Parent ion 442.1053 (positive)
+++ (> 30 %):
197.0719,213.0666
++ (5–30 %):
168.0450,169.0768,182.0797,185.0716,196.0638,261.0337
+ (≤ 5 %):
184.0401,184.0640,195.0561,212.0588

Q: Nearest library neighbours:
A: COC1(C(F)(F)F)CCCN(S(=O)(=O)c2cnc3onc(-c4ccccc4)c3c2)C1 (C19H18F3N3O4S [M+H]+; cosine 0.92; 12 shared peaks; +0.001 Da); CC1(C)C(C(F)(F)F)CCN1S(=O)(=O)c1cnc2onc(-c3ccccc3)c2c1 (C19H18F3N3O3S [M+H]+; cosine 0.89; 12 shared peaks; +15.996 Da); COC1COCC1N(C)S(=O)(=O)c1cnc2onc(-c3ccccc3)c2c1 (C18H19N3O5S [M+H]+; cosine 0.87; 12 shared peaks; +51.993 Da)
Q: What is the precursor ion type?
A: [M+H]+
Q: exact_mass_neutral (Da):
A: 441.0970
Q: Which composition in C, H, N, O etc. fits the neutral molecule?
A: C19H18F3N3O4S
Q: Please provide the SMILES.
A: S(=O)(=O)(c1cnc2onc(-c3ccccc3)c2c1)N1CCC(C(O)C(F)(F)F)CC1
Q: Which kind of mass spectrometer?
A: Bruker timsTOF Pro 2
Q: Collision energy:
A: 40 eV
Q: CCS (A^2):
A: 199.5
